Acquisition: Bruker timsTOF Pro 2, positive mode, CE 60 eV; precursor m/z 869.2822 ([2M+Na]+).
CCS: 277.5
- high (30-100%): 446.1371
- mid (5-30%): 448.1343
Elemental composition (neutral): C22H22ClN5O2
Calculated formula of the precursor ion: C44H44Cl2N10NaO4+
